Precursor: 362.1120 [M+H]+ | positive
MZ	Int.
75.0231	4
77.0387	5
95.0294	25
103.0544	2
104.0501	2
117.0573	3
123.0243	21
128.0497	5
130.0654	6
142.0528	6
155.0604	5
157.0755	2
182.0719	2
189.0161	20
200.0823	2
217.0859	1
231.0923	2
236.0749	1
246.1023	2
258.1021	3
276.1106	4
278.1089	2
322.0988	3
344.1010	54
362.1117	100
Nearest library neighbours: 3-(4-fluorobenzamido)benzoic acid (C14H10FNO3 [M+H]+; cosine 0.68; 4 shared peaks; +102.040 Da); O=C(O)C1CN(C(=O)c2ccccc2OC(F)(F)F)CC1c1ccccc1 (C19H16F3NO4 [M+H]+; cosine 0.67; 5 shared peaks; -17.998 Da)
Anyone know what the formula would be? C18H14F3N3O2
Precursor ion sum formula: C18H15F3N3O2+
Label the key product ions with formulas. 344.1010 C18H13F3N3O+; 276.1106 C17H14N3O+; 189.0161 C8H4F3O2+; 155.0604 C10H7N2+; 142.0528 C9H6N2+; 128.0497 C9H6N+; 123.0243 C7H4FO+; 77.0387 C6H5+
Are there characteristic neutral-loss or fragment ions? 77.0387 = phenyl
Functional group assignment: amide, benzene ring, pyrazole, trifluoromethyl
Known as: N-(4-methyl-1-phenyl-1H-pyrazol-3-yl)-2-(trifluoromethoxy)benzamide
Translate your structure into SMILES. Cc1cn(-c2ccccc2)nc1NC(=O)c1ccccc1OC(F)(F)F
Which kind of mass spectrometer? Bruker timsTOF Pro 2
Collision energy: stepped 20/40/60 eV
Collision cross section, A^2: 177.2
